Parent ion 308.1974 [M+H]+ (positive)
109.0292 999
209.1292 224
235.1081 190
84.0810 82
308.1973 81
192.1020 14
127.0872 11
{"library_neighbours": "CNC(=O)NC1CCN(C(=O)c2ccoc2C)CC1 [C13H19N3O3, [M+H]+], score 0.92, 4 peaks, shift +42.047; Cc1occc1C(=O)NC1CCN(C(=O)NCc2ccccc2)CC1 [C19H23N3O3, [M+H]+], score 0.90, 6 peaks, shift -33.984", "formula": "C16H25N3O3", "fragments": "235.1081 C12H15N2O3+, 209.1292 C11H17N2O2+, 109.0292 C6H5O2+, 84.0810 C5H10N+", "smiles": "Cc1occc1C(=O)NC1CCN(C(=O)NCC(C)C)CC1", "instrument": "Bruker timsTOF Pro 2", "collision_energy": "20/40/60 eV combined", "ccs": "174.6"}
